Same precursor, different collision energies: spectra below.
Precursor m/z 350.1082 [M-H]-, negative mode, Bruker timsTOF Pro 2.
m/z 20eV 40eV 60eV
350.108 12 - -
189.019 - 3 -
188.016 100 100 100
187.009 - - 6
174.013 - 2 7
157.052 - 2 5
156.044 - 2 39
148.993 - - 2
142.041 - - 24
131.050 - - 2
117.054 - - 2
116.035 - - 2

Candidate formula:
C18H17N5OS
Translate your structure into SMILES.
CN(C)C(=O)C(Sc1n[nH]c2nc3ccccc3n12)c1ccccc1
